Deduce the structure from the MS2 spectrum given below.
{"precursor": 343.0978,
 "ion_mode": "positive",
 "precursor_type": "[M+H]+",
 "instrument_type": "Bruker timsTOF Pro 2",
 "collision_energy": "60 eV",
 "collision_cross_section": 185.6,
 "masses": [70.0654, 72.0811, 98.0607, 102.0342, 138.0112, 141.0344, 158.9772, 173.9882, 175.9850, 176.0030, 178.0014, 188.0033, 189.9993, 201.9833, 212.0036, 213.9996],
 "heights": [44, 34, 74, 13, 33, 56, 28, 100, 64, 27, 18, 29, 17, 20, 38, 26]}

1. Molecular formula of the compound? C16H20Cl2N2O2
2. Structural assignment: Cc1c(Cl)cc(NC(=O)C2CCC(=O)N(C(C)C)C2)cc1Cl
3. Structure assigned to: N-(3,5-dichloro-4-methylphenyl)-6-oxo-1-(propan-2-yl)piperidine-3-carboxamide
